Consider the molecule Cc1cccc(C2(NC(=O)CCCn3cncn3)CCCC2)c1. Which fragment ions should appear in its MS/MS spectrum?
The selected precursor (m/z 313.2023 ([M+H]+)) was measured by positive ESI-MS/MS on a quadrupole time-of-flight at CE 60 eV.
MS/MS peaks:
│ Mass │ Intensity │ assignment │
│ 77.039 │ 7 │ C6H5+ │
│ 79.055 │ 9 │ C6H7+ │
│ 86.060 │ 65 │ C4H8NO+ │
│ 103.055 │ 6 │ C8H7+ │
│ 105.070 │ 100 │ C8H9+ │
CCS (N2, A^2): 170.3
